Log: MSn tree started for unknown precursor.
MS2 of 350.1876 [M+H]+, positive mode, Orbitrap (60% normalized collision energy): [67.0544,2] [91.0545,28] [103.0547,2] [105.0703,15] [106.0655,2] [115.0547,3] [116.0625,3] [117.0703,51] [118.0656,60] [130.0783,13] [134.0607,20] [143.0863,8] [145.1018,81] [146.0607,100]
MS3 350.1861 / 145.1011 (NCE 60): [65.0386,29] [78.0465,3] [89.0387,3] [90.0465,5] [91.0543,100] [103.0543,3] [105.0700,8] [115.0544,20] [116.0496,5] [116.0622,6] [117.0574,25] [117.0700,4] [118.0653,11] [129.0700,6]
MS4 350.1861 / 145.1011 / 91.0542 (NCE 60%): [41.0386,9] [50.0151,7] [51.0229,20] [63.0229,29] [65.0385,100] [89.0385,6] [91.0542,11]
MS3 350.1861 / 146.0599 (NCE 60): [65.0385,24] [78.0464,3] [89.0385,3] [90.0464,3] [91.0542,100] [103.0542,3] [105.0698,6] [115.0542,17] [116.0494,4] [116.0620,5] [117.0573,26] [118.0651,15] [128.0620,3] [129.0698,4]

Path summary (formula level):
C21H24N3O2+, minus C10H11N3O2 gives C11H13+, minus C4H6 gives C7H7+
C21H24N3O2+, minus C12H16N2O gives C9H8NO+
1. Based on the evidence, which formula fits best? C21H23N3O2
2. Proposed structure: O=C1Cc2cc(CNC(=O)NC3CCCCc4ccccc43)ccc2N1
3. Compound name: 3-[(2-oxo-2,3-dihydro-1H-indol-5-yl)methyl]-1-{6,7,8,9-tetrahydro-5H-benzo[7]annulen-5-yl}urea
